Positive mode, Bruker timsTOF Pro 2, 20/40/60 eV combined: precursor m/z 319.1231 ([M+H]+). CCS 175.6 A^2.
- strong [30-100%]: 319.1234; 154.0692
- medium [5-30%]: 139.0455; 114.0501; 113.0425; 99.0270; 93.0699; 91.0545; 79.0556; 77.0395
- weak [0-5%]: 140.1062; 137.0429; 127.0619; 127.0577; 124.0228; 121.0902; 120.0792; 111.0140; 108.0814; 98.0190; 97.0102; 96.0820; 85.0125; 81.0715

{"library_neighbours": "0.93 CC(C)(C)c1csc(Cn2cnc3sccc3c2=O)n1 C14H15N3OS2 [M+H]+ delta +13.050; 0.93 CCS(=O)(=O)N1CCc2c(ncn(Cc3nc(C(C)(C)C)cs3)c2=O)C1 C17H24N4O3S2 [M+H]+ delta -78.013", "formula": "C15H18N4O2S", "precursor_ion": "C15H19N4O2S+", "rdbe": "9", "smiles": "CCn1cc(C#N)c(=O)n(Cc2nc(C(C)(C)C)cs2)c1=O", "name": "3-[(4-tert-butyl-1,3-thiazol-2-yl)methyl]-1-ethyl-2,4-dioxo-1,2,3,4-tetrahydropyrimidine-5-carbonitrile"}
